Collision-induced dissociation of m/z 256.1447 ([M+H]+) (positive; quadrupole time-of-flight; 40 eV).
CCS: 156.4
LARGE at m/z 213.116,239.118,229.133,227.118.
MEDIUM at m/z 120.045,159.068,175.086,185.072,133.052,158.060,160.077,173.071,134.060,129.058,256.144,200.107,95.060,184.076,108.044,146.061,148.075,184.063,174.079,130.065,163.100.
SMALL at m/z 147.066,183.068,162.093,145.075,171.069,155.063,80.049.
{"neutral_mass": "255.1372", "precursor_ion": "C15H18N3O+", "fragments": "239.118 C15H15N2O+, 227.118 C14H15N2O+, 185.072 C11H9N2O+, 159.068 C10H9NO+, 120.045 C7H6NO+", "neutral_losses": "H3N (ammonia) to 239.118", "formula": "C15H17N3O", "rdbe": "9", "smiles": "CCC1CN(Cc2cncnc2)c2ccccc2O1"}
